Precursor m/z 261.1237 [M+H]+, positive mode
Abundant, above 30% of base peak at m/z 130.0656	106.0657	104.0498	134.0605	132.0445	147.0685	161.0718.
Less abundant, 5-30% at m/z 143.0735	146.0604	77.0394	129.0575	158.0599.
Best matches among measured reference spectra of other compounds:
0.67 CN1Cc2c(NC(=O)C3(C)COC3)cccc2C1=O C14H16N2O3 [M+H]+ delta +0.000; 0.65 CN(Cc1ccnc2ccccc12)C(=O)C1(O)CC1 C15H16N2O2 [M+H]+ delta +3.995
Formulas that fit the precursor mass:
C6H18ClFN6O2 (+0.2 ppm), C14H16N2O3 (+1.3 ppm), C9H19F3N2OS (-2.3 ppm), C12H21O4P (-5.1 ppm); 18 CHNOPSFCl formulas within 10 ppm
Formula:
C14H16N2O3
Peaks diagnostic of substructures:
77.0394 = phenyl
What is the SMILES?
CN1Cc2c(NC(=O)C3CCCO3)cccc2C1=O
Instrument:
Bruker timsTOF Pro 2
CE:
60 eV
CCS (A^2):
161.0
